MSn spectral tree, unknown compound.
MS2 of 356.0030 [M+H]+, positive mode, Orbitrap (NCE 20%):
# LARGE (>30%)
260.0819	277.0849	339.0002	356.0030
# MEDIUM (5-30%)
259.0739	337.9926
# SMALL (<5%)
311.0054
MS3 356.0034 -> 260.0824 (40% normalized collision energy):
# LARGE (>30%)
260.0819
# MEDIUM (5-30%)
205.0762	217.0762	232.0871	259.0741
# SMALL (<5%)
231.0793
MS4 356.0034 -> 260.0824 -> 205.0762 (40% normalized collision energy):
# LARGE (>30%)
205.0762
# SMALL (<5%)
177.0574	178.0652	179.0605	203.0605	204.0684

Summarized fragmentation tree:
C16H11BrN3O2+ -(BrHO)-> C16H10N3O+ -(C2HNO)-> C14H9N2+
Q: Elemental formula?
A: C16H10BrN3O2
Q: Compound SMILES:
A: O=Nc1c(-c2c(O)[nH]c3cc(Br)ccc23)[nH]c2ccccc12
